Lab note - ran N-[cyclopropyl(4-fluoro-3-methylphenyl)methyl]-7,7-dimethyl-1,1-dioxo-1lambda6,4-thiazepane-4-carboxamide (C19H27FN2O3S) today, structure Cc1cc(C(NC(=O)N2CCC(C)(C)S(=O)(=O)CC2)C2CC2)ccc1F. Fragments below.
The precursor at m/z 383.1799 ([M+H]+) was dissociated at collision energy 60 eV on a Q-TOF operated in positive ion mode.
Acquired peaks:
163.093:25[C11H12F+] 161.077:7[C11H10F+] 148.069:42[C10H9F+] 147.061:15[C10H8F+] 143.087:7 135.062:21[C9H8F+] 133.046:11[C9H6F+] 128.063:13 123.061:100[C8H8F+] 115.055:6 109.046:14[C7H6F+] 103.055:6
CCS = 188.9
